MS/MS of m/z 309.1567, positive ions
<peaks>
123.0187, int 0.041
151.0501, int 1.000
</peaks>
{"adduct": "[M+H]+", "neutral_mass": "308.1485", "formula": "C14H20N4O4", "fragments": "151.0501 C7H7N2O2+; 123.0187 C5H3N2O2+", "smiles": "C(C)OC(=O)N1CCN(C(=O)c2cnn3c2OCCC3)CC1", "instrument": "Orbitrap ID-X", "collision_energy": "30% (normalized)"}
